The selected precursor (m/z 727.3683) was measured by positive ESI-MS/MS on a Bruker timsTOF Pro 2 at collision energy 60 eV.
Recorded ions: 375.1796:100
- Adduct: [2M+Na]+
- From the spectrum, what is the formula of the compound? C20H24N4O2
- Identify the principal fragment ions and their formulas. 375.1796 C20H24N4NaO2+
